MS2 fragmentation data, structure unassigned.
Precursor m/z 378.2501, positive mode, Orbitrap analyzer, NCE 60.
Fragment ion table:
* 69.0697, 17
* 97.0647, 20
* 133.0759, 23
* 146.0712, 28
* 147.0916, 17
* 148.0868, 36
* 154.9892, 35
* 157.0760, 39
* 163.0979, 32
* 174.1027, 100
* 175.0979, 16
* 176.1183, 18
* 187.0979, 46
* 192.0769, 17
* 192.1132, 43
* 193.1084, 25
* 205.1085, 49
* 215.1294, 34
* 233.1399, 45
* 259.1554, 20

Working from [M+H]+: M = 378.2501 - 1.0073 = 377.2428 Da.
10 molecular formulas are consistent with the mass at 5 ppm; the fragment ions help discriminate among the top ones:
C19H31N5O3 +0.4 ppm, 95%
C19H39NO2S2 +1.6 ppm, 27%
C14H32ClN9O +2.6 ppm, 8%
C13H32N9O2P +3.1 ppm, 9%
Evidence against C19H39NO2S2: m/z 174.1027 is matched only by C10H12N3+ from C19H31N5O3.
Scoring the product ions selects C19H31N5O3 (mass error +0.4 ppm, RDBE 7).
Diagnostic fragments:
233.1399 C12H17N4O+, loss of C7H15NO2
205.1085 C10H13N4O+, loss of C9H19NO2
192.1132 C10H14N3O+, loss of C9H18N2O2
187.0979 C10H11N4+, loss of C9H21NO3
174.1027 C10H12N3+, loss of C9H20N2O3
Fragment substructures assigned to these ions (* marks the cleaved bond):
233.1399 *C1CCN(c2nc(C(=O)NC)nc(C)c2C)C1
187.0979 *NC1CCN(c2nc(*)nc(C)c2C)C1
174.1027 *c1nc(C)c(C)c(N2CCC(*)C2)n1
The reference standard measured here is 4-[(3R)-3-{[(4-methoxyoxan-4-yl)methyl]amino}pyrrolidin-1-yl]-N,5,6-trimethylpyrimidine-2-carboxamide, C19H31N5O3, CNC(=O)c1nc(C)c(C)c(N2CCC(NCC3(OC)CCOCC3)C2)n1.
